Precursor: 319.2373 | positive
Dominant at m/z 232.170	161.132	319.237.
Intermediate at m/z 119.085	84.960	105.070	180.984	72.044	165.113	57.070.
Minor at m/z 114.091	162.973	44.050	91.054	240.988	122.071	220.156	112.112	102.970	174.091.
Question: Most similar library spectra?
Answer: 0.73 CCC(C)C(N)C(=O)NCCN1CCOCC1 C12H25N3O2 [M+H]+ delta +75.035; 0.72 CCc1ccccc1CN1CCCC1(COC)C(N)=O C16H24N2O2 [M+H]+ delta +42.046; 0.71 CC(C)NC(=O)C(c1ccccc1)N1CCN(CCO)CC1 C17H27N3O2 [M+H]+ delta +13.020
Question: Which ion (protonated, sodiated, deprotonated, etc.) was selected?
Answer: [M+H]+
Question: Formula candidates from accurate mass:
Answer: C14H31ClN6 (+0.5 ppm), C19H30N2O2 (-2.2 ppm), C12H27FN8O (+2.6 ppm), C12H30N8S (-4.4 ppm)
Question: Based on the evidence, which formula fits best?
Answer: C19H30N2O2
Question: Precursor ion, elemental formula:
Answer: C19H31N2O2+
Question: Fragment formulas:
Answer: 232.170 C15H22NO+; 161.132 C12H17+; 119.085 C9H11+; 105.070 C8H9+; 72.044 C3H6NO+
Question: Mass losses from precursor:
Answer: C4H9NO (morpholine) to 232.170
Question: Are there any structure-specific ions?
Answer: 91.054 = benzyl/tropylium, 57.070 = butyl cation
Question: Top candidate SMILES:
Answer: O=C(NCCN1CCOCC1)C(C)c1ccc(CC(C)C)cc1
Question: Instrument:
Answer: Orbitrap ID-X
Question: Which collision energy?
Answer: stepped or merged NCE 20/30/60
